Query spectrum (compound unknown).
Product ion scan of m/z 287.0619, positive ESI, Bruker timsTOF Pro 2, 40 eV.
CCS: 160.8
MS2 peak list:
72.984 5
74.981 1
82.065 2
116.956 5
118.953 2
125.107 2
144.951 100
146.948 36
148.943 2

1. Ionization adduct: [M+H]+
2. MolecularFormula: C12H15ClN2O2S
3. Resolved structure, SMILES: NC(=O)CC1CCN(C(=O)c2ccc(Cl)s2)CC1
